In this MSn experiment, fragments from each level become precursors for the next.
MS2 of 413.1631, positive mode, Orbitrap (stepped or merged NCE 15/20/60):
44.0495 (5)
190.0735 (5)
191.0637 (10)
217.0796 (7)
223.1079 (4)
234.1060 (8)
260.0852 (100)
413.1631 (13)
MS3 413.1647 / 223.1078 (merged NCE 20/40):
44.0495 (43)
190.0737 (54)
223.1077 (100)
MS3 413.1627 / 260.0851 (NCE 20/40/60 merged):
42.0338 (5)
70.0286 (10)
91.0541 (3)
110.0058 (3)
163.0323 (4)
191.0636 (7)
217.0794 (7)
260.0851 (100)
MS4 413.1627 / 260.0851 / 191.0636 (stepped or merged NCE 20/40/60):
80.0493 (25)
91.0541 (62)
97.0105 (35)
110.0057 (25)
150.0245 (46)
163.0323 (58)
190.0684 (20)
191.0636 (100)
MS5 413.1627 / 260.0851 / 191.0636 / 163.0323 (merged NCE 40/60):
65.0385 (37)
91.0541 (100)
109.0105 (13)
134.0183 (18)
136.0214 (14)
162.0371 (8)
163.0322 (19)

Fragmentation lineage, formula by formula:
C21H25N4O3S+, minus C10H10N2S gives C11H15N2O3+
C21H25N4O3S+, minus C8H11NO2 gives C13H14N3OS+, minus C3H3NO gives C10H11N2S+, minus C2H4 gives C8H7N2S+
{"adduct": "[M+H]+", "formula": "C21H24N4O3S", "smiles": "COc1cccc(NC(=O)NCCn2nc(-c3ccsc3)cc2C2CC2)c1OC"}
